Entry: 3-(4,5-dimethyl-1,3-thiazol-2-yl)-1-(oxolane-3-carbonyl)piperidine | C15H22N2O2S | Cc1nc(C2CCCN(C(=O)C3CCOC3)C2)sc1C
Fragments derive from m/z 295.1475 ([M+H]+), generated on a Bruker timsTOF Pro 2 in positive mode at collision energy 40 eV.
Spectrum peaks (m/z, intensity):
|mass|Height|Ion|
|---|---|---|
|295.1474|8|C15H23N2O2S+|
|277.1379|7|C15H21N2OS+|
|265.1381|9|C14H21N2OS+|
|197.1117|54|C10H17N2S+|
|180.0849|100|C10H14NS+|
|168.0853|91|C9H14NS+|
|165.0614|25|C9H11NS+|
|154.0694|8|C8H12NS+|
|140.0537|36|C7H10NS+|
|128.0536|16|C6H10NS+|
|126.0384|10|C6H8NS+|
Collision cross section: 163.7
